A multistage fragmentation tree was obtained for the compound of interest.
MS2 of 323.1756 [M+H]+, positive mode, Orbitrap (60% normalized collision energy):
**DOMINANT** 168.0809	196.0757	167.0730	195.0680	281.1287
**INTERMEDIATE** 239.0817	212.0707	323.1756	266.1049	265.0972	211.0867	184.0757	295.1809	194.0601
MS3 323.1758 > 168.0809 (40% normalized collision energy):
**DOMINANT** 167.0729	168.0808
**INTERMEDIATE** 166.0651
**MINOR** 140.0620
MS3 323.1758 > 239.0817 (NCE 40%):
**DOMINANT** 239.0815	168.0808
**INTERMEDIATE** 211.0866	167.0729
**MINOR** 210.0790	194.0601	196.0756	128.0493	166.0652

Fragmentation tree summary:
C20H23N2O2+ -(C8H13NO2)-> C12H10N+
C20H23N2O2+ -(C6H12)-> C14H11N2O2+
- Which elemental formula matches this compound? C20H22N2O2
- Identify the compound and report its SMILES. CCCCCCNC(=O)c1cc(-c2ccco2)nc2ccccc12
